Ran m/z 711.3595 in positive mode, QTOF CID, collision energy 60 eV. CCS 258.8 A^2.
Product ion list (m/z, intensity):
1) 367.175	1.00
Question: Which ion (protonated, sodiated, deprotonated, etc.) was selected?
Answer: [2M+Na]+
Question: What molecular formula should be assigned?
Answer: C18H24N4O3
